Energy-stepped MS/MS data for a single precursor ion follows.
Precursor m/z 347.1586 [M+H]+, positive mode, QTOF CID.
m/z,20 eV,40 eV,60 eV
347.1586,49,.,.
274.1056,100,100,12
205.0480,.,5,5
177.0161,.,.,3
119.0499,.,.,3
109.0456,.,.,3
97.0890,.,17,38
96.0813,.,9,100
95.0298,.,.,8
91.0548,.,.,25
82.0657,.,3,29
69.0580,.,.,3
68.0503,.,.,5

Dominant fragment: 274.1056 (C13H15F3NO2+) at low energy, 96.0813 (C6H10N+) at high energy.
{"fragments": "274.1056 C13H15F3NO2+, 97.0890 C6H11N+, 96.0813 C6H10N+, 91.0548 C7H7+, 82.0657 C5H8N+", "formula": "C16H21F3N2O3", "name": "N,N-dimethyl-1-{2-[4-(trifluoromethoxy)phenoxy]ethyl}pyrrolidine-2-carboxamide", "smiles": "CN(C)C(=O)C1CCCN1CCOc1ccc(OC(F)(F)F)cc1"}
